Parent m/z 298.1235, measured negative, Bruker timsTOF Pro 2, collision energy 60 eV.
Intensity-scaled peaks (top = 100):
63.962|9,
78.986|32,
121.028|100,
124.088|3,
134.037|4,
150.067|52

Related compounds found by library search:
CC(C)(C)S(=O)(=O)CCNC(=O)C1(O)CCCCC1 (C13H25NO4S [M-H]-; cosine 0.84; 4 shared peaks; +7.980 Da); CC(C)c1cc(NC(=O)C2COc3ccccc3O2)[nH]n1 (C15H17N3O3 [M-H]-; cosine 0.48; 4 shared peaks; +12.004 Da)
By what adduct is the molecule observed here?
[M-H]-
Formula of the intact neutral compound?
C13H21N3O3S
Exercise: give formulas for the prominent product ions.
150.067 C7H8N3O-; 134.037 C6H4N3O-; 78.986 CH3O2S-; 63.962 O2S-
Structure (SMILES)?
c1(CCC)cc(NC(=O)CS(=O)(=O)C2CCCC2)n[nH]1
